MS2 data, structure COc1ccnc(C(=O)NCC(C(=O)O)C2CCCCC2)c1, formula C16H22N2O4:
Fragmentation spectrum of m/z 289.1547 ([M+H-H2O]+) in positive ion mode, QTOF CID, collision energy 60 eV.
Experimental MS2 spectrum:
# minor [≤ 5 %]
78.035 [C5H4N+]	126.057 [C6H8NO2+]
# intermediate [5–30 %]
65.041 [C5H5+]	67.056 [C5H7+]	79.055 [C6H7+]	81.069 [C6H9+]	109.100
# dominant [> 30 %]
108.046 [C6H6NO+]
Ion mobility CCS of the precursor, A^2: 169.9
